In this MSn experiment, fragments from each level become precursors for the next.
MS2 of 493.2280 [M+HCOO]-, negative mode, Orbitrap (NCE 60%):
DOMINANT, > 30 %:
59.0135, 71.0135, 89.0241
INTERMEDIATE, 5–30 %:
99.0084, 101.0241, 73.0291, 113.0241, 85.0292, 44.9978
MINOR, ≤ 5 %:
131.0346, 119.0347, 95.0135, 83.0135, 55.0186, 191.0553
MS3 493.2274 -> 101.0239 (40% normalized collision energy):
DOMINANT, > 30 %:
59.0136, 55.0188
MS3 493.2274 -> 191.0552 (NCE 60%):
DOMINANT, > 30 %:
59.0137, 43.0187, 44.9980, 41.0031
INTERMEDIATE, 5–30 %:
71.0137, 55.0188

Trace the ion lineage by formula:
C22H37O12- -(C18H32O9)-> C4H5O3-
C22H37O12- -(C15H26O6)-> C7H11O6-
Q: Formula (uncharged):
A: C21H36O10
Q: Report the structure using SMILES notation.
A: CC(C)=CCCC(C)=CCOC1OC(COC2OCC(O)(CO)C2O)C(O)C(O)C1O
Q: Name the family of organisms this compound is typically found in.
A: Hypoxidaceae
